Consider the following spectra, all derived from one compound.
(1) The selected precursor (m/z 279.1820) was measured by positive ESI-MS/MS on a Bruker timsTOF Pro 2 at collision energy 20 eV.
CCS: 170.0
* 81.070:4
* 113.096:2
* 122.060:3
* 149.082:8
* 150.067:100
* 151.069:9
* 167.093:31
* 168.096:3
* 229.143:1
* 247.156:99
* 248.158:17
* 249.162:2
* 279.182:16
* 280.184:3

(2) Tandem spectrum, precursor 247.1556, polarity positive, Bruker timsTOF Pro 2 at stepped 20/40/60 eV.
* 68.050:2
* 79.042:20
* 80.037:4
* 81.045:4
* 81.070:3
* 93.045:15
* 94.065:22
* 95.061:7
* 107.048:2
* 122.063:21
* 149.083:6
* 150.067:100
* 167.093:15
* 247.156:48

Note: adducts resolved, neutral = 278.1747 from 279.1820 as [M+H]+, 278.1745 from 247.1556 as [M+H-CH3OH]+.
Q: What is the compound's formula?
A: C14H22N4O2
Q: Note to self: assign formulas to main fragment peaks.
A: from the [M+H]+ precursor, 247.156 C13H19N4O+; 167.093 C7H11N4O+; 150.067 C7H8N3O+; 149.082 C7H9N4+; 81.070 C6H9+
Q: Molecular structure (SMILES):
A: COC1(C(C)NC(=O)c2ccc(N(C)C)nn2)CCC1
